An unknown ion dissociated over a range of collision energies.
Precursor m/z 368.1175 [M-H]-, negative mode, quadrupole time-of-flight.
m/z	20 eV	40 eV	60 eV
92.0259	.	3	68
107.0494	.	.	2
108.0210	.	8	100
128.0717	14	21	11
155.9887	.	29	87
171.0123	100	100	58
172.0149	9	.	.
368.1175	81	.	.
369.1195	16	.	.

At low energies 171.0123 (C7H7O3S-) dominates the spectrum; 108.0210 (C6H4O2-) does so at high energies.
{"fragments": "171.0123 C7H7O3S-, 155.9887 C6H4O3S-, 128.0717 C6H10NO2-, 108.0210 C6H4O2-, 92.0259 C6H4O-", "formula": "C17H23NO6S", "smiles": "CS(=O)(=O)c1ccc(OCCCC(=O)N2CCCC(C(=O)O)C2)cc1"}
